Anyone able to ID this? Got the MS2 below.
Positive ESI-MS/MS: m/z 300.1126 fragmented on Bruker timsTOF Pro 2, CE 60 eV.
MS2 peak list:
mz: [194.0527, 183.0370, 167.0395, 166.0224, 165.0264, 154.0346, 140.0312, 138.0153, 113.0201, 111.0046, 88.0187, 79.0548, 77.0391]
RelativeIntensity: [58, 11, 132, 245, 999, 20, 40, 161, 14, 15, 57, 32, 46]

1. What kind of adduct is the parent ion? [M+H]+
2. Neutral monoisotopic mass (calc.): 299.1046
3. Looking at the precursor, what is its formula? C14H14F4N3+
4. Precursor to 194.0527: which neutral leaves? C5H8F2
5. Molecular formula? C14H13F4N3
6. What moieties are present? aniline nitrogen; benzene ring; aryl fluoride
7. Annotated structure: Fc1cc2ncc(NCC3CCCC3(F)F)nc2cc1F
